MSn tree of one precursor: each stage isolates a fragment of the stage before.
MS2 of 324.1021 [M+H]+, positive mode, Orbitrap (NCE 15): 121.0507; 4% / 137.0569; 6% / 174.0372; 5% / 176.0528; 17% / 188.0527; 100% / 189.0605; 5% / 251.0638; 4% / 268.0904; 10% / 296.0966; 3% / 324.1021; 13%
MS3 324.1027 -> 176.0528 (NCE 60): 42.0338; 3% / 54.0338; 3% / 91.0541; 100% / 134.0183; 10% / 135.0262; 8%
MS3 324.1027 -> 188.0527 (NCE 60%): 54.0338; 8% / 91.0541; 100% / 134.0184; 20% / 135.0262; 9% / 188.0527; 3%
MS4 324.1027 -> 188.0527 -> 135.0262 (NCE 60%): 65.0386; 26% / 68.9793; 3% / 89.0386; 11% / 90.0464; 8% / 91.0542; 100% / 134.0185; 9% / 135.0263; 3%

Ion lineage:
C15H14N7S+ -(C5H4N6)-> C10H10NS+
C15H14N7S+ -(C4H4N6)-> C11H10NS+ -(C3H3N)-> C8H7S+
Formula: C15H13N7S
Smiles: n1c(-c2ccccc2)csc1CCNc1ccc2nnnn2n1
